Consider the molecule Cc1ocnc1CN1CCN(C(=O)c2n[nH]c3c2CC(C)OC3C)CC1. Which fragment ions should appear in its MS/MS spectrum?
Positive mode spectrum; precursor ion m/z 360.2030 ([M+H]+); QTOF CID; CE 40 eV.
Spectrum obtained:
87.0920 109
96.0451 481
135.0561 178
178.0983 122
179.0826 999
182.1299 99
204.1139 36
222.1249 520
247.1560 35
248.1412 65
265.1674 246
274.1197 51
